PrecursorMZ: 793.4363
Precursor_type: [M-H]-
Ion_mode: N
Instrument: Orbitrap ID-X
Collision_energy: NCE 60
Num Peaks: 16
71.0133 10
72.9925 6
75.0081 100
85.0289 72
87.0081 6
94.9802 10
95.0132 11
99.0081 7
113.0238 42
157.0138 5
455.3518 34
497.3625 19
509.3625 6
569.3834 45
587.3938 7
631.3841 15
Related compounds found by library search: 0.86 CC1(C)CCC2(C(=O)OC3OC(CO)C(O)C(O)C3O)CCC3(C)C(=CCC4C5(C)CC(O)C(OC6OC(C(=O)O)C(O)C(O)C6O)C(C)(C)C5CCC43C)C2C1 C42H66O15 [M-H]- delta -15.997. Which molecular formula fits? C42H66O14. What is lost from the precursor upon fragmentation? C6H10O5 (an anhydrohexose) to 631.3841. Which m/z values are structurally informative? 113.0238 = hexuronic-acid or hexose ring fragment. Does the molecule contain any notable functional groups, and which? carboxylic acid, ester, alcohol, glycoside. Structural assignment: CC1(C)CCC2(C(=O)OC3OC(CO)C(O)C(O)C3O)CCC3(C)C(=CCC4C5(C)CCC(OC6OC(C(=O)O)C(O)C(O)C6O)C(C)(C)C5CCC43C)C2C1. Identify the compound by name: Wedelin. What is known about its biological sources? Panax japonicus, Chenopodium quinoa, Panax stipuleanatus and 3 more.
